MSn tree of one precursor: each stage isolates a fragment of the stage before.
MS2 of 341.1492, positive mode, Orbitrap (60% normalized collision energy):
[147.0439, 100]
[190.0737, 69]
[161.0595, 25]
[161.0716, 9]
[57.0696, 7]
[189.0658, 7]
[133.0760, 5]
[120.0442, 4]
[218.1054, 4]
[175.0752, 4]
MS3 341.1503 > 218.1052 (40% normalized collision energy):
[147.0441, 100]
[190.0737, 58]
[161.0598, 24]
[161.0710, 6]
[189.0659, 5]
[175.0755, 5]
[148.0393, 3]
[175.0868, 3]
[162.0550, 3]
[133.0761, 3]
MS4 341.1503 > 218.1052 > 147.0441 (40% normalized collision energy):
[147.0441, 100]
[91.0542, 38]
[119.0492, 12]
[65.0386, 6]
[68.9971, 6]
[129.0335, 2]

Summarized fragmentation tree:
C19H21N2O4+ -(C7H7O2)-> C12H14N2O2+
1. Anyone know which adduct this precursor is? [M+H]+
2. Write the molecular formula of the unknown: C19H20N2O4
3. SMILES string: CCOc1ccc(-c2n[nH]c(C)c2Oc2cccc(OC)c2)c(O)c1
